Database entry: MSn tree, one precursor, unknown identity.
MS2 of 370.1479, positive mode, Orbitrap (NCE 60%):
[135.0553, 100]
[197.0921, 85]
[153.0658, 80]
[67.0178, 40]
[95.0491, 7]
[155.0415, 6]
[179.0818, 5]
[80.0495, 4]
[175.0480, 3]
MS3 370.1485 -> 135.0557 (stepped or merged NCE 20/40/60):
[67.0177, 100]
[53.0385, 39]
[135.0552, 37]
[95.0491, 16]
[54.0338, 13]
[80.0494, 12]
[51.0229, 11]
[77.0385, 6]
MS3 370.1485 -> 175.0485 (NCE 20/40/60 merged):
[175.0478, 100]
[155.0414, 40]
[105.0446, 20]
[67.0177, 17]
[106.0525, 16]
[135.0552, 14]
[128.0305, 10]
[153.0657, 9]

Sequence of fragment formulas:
C16H19F3N5O2+ -(C9H12F3N3O)-> C7H7N2O+
C16H19F3N5O2+ -(C9H13N3O2)-> C7H6F3N2+
adduct	[M+H]+
formula	C16H18F3N5O2
smiles	C1(C)OC(C)Cc2c(C(=O)N3CCc4[nH]nc(C(F)(F)F)c4C3)n[nH]c21
